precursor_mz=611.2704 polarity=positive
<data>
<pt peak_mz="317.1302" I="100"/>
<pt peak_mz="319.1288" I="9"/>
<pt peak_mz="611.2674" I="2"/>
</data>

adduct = [2M+Na]+
formula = C15H22N2O2S
instrument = Bruker timsTOF Pro 2
collision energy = stepped 20/40/60 eV
ccs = 241.0
